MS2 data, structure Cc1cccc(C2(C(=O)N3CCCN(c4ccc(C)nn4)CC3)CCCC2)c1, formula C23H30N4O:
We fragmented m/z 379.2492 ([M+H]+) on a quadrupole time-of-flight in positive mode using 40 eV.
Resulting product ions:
strong (>30%): 105.070 159.118 193.146
medium (5-30%): 136.088 150.103
weak (<5%): 379.249
